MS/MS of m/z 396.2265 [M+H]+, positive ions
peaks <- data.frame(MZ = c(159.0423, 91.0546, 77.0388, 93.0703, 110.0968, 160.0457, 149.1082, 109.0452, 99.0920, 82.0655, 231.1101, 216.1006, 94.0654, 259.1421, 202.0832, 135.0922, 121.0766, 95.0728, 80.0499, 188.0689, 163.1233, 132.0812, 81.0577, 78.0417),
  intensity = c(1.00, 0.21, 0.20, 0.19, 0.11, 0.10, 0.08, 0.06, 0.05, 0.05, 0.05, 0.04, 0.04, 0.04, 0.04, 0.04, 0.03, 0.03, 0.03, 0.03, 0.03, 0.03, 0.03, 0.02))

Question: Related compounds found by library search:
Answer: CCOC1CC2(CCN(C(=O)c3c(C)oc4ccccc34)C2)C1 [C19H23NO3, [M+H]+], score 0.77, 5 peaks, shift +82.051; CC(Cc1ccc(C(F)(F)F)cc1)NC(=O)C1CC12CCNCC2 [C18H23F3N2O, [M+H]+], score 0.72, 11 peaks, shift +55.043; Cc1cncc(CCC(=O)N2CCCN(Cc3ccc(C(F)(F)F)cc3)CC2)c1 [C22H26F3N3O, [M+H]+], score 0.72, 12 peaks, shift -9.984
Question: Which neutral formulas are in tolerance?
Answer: C18H29F4N3O2 (-0.9 ppm), C21H28F3N3O (+2.0 ppm), C18H32F3N3OS (-6.6 ppm), C19H36ClFNO2P (+9.1 ppm); 51 CHNOPSFCl formulas within 10 ppm
Question: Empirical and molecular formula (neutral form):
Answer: C21H28F3N3O
Question: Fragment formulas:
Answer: 159.0423 C8H6F3+; 110.0968 C7H12N+; 93.0703 C7H9+; 91.0546 C7H7+; 77.0388 C6H5+
Question: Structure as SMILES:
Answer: NC1(C(=O)N2CCCN(Cc3ccc(C(F)(F)F)cc3)CC2)CC2(CCC2)C1
Question: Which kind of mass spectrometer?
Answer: Bruker timsTOF Pro 2
Question: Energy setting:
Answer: 60 eV
Question: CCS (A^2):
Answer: 193.3
